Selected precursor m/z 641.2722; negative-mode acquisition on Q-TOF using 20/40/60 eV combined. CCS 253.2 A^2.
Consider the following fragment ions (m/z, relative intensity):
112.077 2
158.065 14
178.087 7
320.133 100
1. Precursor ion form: [2M-H]-
2. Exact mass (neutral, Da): 321.1399
3. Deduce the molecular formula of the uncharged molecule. C17H23NO3S
4. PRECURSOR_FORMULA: C34H45N2O6S2-
5. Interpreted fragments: 320.133 C17H22NO3S-; 178.087 C10H12NO2-; 158.065 C7H12NOS-
6. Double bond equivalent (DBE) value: 7
7. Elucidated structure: Cc1ccccc1C(CC(=O)O)NC(=O)CC1CCSCC1
